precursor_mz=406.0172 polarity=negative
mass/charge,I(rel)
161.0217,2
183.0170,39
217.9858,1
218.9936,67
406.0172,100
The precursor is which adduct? [M-H]-. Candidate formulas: C12H16ClF2NO8S (-2.1 ppm), C11H13F4N3O5S2 (+3.0 ppm), C16H8ClF6N3O (-3.8 ppm); 119 CHNOPSFCl formulas within 5 ppm. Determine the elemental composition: C16H8ClF6N3O. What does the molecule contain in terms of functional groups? amide, benzene ring, imidazole, trifluoromethyl, aryl chloride. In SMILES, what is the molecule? O=C(Nc1ccc(C(F)(F)F)cc1)c1cc(Cl)cc2[nH]c(C(F)(F)F)nc12. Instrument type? Orbitrap ID-X. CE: merged NCE 20/60.
